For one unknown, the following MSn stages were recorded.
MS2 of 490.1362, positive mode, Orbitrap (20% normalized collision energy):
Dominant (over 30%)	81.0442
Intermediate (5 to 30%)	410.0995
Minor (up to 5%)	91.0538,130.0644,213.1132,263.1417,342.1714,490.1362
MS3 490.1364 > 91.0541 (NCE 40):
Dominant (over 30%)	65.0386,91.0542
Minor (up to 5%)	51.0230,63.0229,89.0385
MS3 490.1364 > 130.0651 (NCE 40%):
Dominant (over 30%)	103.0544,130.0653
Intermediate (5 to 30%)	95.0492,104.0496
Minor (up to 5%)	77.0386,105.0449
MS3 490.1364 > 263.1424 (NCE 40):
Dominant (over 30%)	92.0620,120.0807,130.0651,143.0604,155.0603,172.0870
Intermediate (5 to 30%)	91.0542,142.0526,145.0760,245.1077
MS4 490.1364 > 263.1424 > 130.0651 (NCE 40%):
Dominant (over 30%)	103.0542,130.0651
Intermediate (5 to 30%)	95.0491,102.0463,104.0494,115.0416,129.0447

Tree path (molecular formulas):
C25H24N5O2S2+ -(C18H17N5O2S2)-> C7H7+
C25H24N5O2S2+ -(C16H16N4O2S2)-> C9H8N+
What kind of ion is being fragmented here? [M+H]+. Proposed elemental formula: C25H23N5O2S2. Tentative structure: N#Cc1ccc2c(c1)CN(S(=O)(=O)c1cccs1)C(Cc1ccccc1)CN2Cc1cnc[nH]1.
